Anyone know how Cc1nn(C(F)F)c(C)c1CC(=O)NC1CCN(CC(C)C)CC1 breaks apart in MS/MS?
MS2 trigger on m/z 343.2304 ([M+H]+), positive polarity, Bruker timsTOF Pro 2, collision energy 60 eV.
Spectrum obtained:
• 82.066 = 0.15
• 84.082 = 0.39
• 98.098 = 0.12
• 109.077 = 1.00
• 110.097 = 0.16
• 140.144 = 0.35
• 141.083 = 0.08
• 159.074 = 0.76
